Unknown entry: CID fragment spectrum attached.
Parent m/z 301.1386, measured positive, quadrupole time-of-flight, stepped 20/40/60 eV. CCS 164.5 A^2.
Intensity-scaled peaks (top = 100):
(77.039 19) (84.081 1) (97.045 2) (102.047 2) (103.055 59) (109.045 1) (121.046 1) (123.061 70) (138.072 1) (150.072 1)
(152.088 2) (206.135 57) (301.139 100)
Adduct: [M+H]+
Formula: C14H21FN2O2S
Smiles: CS(=O)(=O)NC1CCN(CCc2ccccc2F)CC1
